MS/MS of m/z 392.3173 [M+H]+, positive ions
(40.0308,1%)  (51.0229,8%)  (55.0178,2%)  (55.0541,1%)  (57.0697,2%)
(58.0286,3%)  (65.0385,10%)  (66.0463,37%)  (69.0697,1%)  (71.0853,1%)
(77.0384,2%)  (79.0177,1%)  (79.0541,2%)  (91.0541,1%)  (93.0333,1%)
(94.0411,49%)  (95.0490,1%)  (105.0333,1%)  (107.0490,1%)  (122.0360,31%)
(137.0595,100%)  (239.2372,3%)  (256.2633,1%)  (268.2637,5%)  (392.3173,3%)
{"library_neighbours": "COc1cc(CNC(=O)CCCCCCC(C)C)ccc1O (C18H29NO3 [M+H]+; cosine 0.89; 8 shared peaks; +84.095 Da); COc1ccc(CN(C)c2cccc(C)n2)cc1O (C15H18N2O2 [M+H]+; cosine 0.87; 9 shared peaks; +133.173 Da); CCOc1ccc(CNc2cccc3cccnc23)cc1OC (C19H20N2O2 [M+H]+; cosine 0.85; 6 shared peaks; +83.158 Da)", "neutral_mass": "391.3086", "formula": "C24H41NO3", "fragments": "137.0595 C8H9O2+; 122.0360 C7H6O2+; 94.0411 C6H6O+; 66.0463 C5H6+; 65.0385 C5H5+", "smiles": "CCCCCCCCCCCCCCCC(=O)NCc1ccc(O)c(OC)c1", "name": "Palvanil", "instrument": "Orbitrap ID-X, MSn scans merged into one pseudo-MS2", "collision_energy": "stepped or merged NCE 15/20/40/60"}
